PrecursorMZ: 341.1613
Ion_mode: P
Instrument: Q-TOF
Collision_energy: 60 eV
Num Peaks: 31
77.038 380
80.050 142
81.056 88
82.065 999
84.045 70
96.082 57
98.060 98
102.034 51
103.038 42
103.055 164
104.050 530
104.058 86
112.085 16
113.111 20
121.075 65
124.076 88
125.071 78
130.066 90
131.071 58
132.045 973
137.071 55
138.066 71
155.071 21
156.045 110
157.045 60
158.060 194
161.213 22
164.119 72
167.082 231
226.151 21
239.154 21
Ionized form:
[M+H]+
MolecularFormula:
C18H20N4O3
Annotation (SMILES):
Cc1noc(C)c1C(C)NC(=O)N1CC(Oc2ccc(C#N)cc2)C1
Name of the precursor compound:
3-(4-cyanophenoxy)-N-[1-(3,5-dimethyl-1,2-oxazol-4-yl)ethyl]azetidine-1-carboxamide
